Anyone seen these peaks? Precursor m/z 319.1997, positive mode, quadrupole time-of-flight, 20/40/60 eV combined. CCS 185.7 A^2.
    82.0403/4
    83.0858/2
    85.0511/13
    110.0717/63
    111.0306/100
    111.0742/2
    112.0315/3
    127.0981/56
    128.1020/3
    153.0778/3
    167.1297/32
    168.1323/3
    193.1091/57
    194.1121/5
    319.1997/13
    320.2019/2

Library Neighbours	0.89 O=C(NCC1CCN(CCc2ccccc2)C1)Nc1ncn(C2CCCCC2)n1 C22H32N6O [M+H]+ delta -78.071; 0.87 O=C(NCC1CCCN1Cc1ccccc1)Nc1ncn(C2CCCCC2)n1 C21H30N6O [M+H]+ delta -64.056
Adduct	[M+H]+
Formula	C14H22N8O
Precursor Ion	C14H23N8O+
Fragments	193.1091 C9H13N4O+; 111.0306 C3H3N4O+; 110.0717 C5H8N3+
Smiles	O=C(NCCCc1nc[nH]n1)Nc1ncn(C2CCCCC2)n1
Name	1-(1-cyclohexyl-1H-1,2,4-triazol-3-yl)-3-[3-(1H-1,2,4-triazol-3-yl)propyl]urea
